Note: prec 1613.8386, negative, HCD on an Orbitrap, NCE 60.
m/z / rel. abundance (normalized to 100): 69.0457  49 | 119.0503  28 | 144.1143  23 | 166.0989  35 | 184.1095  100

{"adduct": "[M+HCOO]-", "formula": "C80H113ClN18O13", "smiles": "CCNC(=NCCCCC(NC(=O)C(Cc1ccc(O)cc1)NC(=O)C(CO)NC(=O)C(Cc1cccnc1)NC(=O)C(Cc1ccc(Cl)cc1)NC(=O)C(Cc1ccc2ccccc2c1)NC(C)=O)C(=O)NC(CC(C)C)C(=O)NC(CCCCN=C(NCC)NCC)C(=O)N1CCCC1C(=O)NC(C)C(N)=O)NCC", "name": "Ganirelix"}
